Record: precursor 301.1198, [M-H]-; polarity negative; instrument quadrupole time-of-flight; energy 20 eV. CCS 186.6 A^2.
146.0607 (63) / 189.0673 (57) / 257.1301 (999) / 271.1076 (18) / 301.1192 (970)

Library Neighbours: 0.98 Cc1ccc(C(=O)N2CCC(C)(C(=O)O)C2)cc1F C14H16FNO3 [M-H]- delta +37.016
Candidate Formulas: C16H18N2O4 (+1.4 ppm), C8H22N4O6S (+3.5 ppm), C11H19ClN6O2 (+4.2 ppm); 41 CHNOPSFCl formulas within 10 ppm
Formula: C16H18N2O4
Fragments: 257.1301 C15H17N2O2-, 189.0673 C10H9N2O2-, 146.0607 C9H8NO-
Neutral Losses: CO2 (carbon dioxide) to 257.1301
Groups: carboxylic acid, amide, lactam, benzene ring, pyrrolidine
Smiles: C1N(C(=O)c2ccc3c(c2)CCC(=O)N3)CCC1(C)C(=O)O
Name: 3-methyl-1-(2-oxo-1,2,3,4-tetrahydroquinoline-6-carbonyl)pyrrolidine-3-carboxylic acid
